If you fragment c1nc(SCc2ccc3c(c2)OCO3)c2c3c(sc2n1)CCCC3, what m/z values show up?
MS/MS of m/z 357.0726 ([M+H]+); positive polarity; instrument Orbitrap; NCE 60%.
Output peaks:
# S (30-100%)
135.0436 [C8H7O2+]
# M (5-30%)
79.0538 [C6H7+], 85.0392
# W (0-5%)
95.0487 [C6H7O+], 105.0331 [C7H5O+]
